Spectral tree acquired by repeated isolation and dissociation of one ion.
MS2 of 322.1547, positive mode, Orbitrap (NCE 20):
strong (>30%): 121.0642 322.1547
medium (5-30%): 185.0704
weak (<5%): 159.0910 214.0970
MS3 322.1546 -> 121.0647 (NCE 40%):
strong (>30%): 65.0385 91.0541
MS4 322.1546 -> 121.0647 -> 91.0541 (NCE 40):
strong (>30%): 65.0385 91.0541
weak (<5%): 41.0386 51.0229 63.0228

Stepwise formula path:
C19H20N3O2+ -(C11H11N3O)-> C8H9O+ -(CH2O)-> C7H7+
adduct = [M+H]+
formula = C19H19N3O2
smiles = c1ccc(-n2nc(C)cc2C(=O)NCc2ccccc2OC)cc1
